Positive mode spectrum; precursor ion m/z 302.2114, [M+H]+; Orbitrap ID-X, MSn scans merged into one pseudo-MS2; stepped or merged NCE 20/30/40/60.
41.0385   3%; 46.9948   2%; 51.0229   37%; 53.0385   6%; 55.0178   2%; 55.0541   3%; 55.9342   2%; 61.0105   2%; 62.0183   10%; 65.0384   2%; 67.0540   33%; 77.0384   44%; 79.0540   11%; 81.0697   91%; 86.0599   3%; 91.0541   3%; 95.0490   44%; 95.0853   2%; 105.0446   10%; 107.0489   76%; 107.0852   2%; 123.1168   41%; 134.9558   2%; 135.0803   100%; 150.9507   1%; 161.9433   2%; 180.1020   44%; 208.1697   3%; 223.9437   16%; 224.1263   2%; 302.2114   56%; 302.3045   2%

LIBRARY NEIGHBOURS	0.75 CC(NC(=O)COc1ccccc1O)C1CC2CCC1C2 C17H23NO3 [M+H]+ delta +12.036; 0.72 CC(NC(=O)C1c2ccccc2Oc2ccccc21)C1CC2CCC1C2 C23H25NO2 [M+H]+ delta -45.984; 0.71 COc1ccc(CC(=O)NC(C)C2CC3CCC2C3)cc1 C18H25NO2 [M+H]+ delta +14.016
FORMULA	C19H27NO2
FRAGMENTS	135.0803 C9H11O+; 107.0489 C7H7O+; 81.0697 C6H9+
RDBE	7
SMILES	CCC(Oc1ccccc1)C(=O)NC(C)C1CC2CCC1C2
NAME	N-(1-bicyclo[2.2.1]hept-2-ylethyl)-2-phenoxybutanamide
